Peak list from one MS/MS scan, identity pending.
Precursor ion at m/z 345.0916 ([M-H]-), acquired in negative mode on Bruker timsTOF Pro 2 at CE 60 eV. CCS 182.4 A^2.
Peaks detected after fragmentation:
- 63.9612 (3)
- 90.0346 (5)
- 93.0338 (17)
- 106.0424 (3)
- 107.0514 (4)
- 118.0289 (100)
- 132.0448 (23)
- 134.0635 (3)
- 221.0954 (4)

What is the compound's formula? C17H18N2O4S. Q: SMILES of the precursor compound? N(Cc1ccc(OC)c(C)c1)S(=O)(=O)Cc1noc2ccccc12.
